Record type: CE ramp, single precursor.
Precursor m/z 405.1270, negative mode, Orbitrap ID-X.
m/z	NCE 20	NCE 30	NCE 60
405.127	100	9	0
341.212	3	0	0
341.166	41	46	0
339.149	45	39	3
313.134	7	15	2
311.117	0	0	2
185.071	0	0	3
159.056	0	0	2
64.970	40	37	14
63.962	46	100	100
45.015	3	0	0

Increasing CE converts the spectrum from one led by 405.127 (C23H21N2O3S-) to one led by 63.962 (O2S-).
Adduct	[M-H]-
Fragments	341.166 C23H21N2O-; 339.149 C23H19N2O-; 313.134 C21H17N2O-; 64.970 HO2S-; 63.962 O2S-
Formula	C23H22N2O3S
Smiles	O=C(Nc1ccc(N2CCCCS2(=O)=O)cc1)c1ccc(-c2ccccc2)cc1
